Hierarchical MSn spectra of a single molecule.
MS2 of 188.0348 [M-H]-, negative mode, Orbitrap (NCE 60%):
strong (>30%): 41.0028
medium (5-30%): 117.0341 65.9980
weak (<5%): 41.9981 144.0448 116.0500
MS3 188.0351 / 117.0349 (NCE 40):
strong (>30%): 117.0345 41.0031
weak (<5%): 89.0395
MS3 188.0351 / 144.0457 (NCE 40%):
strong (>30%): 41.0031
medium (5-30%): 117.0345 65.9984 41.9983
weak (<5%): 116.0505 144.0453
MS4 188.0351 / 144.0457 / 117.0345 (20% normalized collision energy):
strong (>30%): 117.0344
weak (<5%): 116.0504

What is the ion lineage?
C10H6NO3-, minus CO2 gives C9H6NO-, minus CHN gives C8H5O-
1. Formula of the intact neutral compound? C10H7NO3
2. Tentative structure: O=C(O)c1cnc(-c2ccccc2)o1
3. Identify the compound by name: 2-phenyloxazole-5-carboxylic acid
